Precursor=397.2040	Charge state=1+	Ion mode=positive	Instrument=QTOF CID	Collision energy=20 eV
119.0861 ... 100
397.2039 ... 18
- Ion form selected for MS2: [M+H]+
- Write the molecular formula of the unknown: C22H25FN4O2
- Ion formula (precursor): C22H26FN4O2+
- Please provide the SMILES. CCc1ccc(Cn2nnc(C(=O)NCCc3ccc(F)c(OC)c3)c2C)cc1
